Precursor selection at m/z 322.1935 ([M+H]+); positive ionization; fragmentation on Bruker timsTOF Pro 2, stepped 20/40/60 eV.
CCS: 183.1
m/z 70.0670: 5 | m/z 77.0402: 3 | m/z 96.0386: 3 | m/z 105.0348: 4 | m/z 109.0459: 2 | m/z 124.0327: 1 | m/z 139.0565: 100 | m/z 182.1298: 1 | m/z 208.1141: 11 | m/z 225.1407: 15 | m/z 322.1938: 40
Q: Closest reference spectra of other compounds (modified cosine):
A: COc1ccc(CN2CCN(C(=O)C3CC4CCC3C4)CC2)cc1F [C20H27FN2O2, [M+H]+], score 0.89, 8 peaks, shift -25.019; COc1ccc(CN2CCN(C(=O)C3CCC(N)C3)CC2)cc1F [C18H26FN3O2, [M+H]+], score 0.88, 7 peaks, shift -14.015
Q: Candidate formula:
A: C17H24FN3O2
Q: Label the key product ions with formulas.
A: 225.1407 C12H18FN2O+; 208.1141 C12H15FNO+; 139.0565 C8H8FO+; 70.0670 C4H8N+
Q: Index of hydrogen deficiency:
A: 7
Q: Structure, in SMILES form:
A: COc1ccc(CN2CCN(C(=O)C3CCCN3)CC2)cc1F
Q: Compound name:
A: 1-[(3-fluoro-4-methoxyphenyl)methyl]-4-(pyrrolidine-2-carbonyl)piperazine
